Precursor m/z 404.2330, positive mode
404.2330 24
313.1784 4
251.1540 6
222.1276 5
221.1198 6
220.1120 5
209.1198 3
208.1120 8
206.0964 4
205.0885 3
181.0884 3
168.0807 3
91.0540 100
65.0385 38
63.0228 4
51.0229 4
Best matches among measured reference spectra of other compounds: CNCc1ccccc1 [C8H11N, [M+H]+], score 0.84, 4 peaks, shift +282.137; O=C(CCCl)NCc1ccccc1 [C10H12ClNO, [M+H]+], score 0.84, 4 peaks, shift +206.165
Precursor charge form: [M+H]+
Which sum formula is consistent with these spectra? C25H29N3O2
What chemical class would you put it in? Indoloquinolines
Substance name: metergoline
Which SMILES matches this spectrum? CN1CC(CNC(=O)OCc2ccccc2)CC2c3cccc4c3c(cn4C)CC21
Which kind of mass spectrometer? Orbitrap ID-X, MSn scans merged into one pseudo-MS2
Energy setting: stepped or merged NCE 20/40/45/60
